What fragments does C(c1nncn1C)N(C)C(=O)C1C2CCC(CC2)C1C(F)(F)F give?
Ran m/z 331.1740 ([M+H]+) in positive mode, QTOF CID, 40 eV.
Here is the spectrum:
84.056 100 C3H6N3+
135.042 55 C6H6F3+
177.089 41 C9H12F3+
127.098 36 C5H11N4+
331.174 23 C15H22F3N4O+
157.083 7 C9H11F2+
115.036 6 C6H5F2+
137.076 4 C9H10F+
Collision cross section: 174.4
